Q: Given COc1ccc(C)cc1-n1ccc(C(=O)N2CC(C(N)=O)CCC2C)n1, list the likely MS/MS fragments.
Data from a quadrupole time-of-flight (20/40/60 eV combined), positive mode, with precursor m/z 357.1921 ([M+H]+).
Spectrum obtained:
DOMINANT (30-100%): [215.082 357.193]
INTERMEDIATE (5-30%): [143.061 144.068 157.040 172.063 200.058 233.092]
